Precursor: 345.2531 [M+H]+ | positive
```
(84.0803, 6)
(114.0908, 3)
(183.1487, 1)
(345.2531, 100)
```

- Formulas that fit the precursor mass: C16H33ClN6 (+0.9 ppm), C21H32N2O2 (-1.6 ppm), C14H29FN8O (+2.9 ppm), C14H32N8S (-3.6 ppm), C18H33FN2O3 (-4.9 ppm); 7 CHNOPSFCl formulas within 5 ppm
- Formula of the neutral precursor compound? C21H32N2O2
- Ion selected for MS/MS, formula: C21H33N2O2+
- Assign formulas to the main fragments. 114.0908 C6H12NO+, 84.0803 C5H10N+
- Which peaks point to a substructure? 84.0803 = tetrahydropyridinium (piperidine type)
- Structural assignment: COC1CCN(C2CCN(C(=O)CCCCc3ccccc3)CC2)C1
- Which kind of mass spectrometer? Orbitrap ID-X
- CE: 20% (normalized)
